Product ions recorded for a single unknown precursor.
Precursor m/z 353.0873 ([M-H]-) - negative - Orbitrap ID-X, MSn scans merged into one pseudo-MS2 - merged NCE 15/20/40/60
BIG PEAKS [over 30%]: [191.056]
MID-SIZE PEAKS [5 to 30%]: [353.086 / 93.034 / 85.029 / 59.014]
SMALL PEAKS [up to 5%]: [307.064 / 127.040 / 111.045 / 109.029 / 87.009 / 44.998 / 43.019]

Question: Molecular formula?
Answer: C16H18O9
Question: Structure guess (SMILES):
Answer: O=C(C=Cc1ccc(O)c(O)c1)OC1CC(O)(C(=O)O)CC(O)C1O
